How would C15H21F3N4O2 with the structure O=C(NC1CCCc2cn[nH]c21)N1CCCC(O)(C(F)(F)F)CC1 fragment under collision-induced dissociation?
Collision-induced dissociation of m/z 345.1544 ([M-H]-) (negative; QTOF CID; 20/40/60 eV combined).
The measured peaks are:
strong (>30%): 119.0612 [C7H7N2-] 275.1516 [C14H19N4O2-] 345.1558 [C15H20F3N4O2-]
medium (5-30%): 112.0762 [C6H10NO-] 136.0878 [C7H10N3-] 162.0673 [C8H8N3O-]
weak (<5%): 68.9962 [CF3-]
CCS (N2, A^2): 172.1
